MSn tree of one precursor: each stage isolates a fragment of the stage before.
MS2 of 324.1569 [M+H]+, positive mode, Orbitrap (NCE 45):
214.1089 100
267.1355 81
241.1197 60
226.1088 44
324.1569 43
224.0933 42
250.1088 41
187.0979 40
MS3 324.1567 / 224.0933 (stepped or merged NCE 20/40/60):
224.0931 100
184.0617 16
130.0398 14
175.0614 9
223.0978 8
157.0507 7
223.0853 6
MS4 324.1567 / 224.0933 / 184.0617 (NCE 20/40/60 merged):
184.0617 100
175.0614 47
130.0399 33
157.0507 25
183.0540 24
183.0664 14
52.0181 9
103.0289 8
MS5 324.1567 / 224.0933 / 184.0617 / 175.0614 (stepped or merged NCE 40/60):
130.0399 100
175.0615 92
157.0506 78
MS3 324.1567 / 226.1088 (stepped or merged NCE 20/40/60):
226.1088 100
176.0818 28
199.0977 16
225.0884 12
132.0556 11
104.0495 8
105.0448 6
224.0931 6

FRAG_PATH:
C16H18N7O+, minus C4H8N2O gives C12H10N5+, minus C3H4 gives C9H6N5+
Question: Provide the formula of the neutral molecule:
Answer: C16H17N7O
Question: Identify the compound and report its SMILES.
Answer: O=C1NCCC1n1cc(Nc2nccn3nc(C4CC4)cc23)cn1
